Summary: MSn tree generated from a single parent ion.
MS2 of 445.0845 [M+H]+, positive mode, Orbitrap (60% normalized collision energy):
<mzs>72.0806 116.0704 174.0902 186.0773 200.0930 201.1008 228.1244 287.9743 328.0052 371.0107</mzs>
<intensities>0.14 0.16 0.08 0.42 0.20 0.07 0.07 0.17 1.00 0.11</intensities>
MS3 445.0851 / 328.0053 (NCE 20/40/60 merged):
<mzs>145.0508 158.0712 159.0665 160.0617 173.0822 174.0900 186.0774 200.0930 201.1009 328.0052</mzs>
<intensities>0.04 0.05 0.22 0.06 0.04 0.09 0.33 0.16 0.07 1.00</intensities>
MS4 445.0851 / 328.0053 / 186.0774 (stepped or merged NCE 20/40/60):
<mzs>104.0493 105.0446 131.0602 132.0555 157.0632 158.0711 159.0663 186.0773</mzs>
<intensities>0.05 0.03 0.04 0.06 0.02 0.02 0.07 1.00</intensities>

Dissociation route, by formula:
C15H22IN6O2+, minus C5H11NO2 gives C10H11IN5+
FORMULA	C15H21IN6O2
SMILES	COC(=O)NC(C)CNc1nccc(-c2cn(C(C)C)nc2I)n1
